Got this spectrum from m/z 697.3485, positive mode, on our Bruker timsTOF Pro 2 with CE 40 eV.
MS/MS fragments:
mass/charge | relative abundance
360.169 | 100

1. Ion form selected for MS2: [2M+Na]+
2. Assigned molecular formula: C20H23N3O2
3. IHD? 11
